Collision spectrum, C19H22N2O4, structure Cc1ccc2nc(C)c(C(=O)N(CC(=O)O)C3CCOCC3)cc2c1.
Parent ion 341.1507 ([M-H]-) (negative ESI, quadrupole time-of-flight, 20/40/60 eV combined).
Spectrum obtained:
ion 156.082: 45, ion 210.080: 6, ion 212.096: 4, ion 269.166: 10, ion 295.148: 2, ion 297.160: 100, ion 341.150: 53
